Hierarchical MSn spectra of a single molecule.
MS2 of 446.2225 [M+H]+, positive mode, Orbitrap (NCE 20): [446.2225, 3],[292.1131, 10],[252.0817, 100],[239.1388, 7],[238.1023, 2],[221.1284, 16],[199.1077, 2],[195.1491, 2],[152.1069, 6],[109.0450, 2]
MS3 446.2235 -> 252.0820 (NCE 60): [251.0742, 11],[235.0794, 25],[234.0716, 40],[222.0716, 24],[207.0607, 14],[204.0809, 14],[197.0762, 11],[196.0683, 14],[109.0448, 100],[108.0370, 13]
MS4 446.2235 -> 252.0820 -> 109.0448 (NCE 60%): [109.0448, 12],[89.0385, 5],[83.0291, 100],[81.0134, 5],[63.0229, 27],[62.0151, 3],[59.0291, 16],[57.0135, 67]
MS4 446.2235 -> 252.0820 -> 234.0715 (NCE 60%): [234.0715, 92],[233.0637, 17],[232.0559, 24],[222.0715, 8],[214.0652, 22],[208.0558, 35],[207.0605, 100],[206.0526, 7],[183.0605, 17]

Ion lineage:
C27H29FN3O2+ -(C11H18N2O)-> C16H11FNO+ -(C9H5NO)-> C7H6F+
C27H29FN3O2+ -(C11H18N2O)-> C16H11FNO+ -(H2O)-> C16H9FN+
{"formula": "C27H28FN3O2", "smiles": "C(=O)(c1cc2ccccc2n1Cc1ccccc1F)N1CCC2C(CCC(=O)N2C2CC2)C1"}
